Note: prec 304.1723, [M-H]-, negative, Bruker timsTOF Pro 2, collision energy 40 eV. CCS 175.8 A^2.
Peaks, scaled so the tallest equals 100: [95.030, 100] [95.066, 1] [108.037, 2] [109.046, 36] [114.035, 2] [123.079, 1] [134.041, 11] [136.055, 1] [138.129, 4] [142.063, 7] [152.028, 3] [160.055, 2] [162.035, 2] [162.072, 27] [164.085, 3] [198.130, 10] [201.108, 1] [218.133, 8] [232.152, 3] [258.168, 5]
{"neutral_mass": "305.1791", "precursor_ion": "C18H23FNO2-", "fragments": "218.133 C14H17FN-; 162.072 C10H9FN-; 134.041 C8H5FN-; 109.046 C7H6F-; 95.030 C6H4F-", "formula": "C18H24FNO2", "rdbe": "7", "smiles": "CC1CCC(N(Cc2ccc(F)cc2C(=O)O)C2CC2)CC1"}
